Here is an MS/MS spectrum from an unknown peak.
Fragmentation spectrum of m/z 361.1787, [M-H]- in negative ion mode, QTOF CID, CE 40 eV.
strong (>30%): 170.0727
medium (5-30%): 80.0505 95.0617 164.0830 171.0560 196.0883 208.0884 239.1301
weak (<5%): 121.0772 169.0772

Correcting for [M-H]-, the parent compound comes out at 361.1787 + 1.0073 = 362.1860 Da.
Accurate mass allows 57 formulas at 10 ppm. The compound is C20H22N6O (+1.3 ppm, 13 rings plus double bonds).
Fragment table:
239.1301 C14H15N4-, loss of C6H6N2O
208.0884 C13H10N3-, loss of C7H11N3O
196.0883 C12H10N3-, loss of C8H11N3O
170.0727 C10H8N3-, loss of C10H13N3O
164.0830 C8H10N3O-, loss of C12H11N3
95.0617 C5H7N2-, loss of C15H14N4O
80.0505 C5H6N-, loss of C15H15N5O
Likely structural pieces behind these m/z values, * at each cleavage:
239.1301 *N1CCN(c2ccnc(-c3ccccc3)n2)CC1
170.0727 *N(*)c1ccnc(-c2ccccc2)n1
95.0617 *c1n[nH]c(C)c1C
It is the C20H22N6O compound drawn as Cc1[nH]nc(C(=O)N2CCN(c3ccnc(-c4ccccc4)n3)CC2)c1C.
